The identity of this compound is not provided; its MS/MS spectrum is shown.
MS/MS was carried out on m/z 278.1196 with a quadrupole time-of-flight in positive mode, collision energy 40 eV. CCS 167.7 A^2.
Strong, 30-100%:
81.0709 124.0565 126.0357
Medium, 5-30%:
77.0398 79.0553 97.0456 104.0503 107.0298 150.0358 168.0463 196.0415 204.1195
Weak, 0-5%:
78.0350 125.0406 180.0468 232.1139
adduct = [M+H]+
formula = C15H16FNO3
groups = carboxylic acid; amide; benzene ring; aryl fluoride
smiles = O=C(O)Cc1ccc(NC(=O)C2CC=CCC2)cc1F
